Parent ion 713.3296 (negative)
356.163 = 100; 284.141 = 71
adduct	[2M-H]-
neutral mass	357.1689
formula	C19H23N3O4
precursor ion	C38H45N6O8-
groups	carboxylic acid; amide; benzene ring; pyrazole
smiles	Cc1nn(CCC(=O)O)c(C)c1NC(=O)c1cccc(C2CCOC2)c1
name	3-{3,5-dimethyl-4-[3-(oxolan-3-yl)benzamido]-1H-pyrazol-1-yl}propanoic acid
instrument	Bruker timsTOF Pro 2
collision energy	40 eV
ccs	263.6
